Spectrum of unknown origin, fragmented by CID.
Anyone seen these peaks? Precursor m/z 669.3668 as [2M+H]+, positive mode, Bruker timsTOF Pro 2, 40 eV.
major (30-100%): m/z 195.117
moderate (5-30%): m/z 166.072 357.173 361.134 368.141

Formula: C20H22N4O
Groups: amide; benzene ring
Smiles: CCn1cc(C(=O)NC(c2ccccc2C)c2ccccc2C)nn1
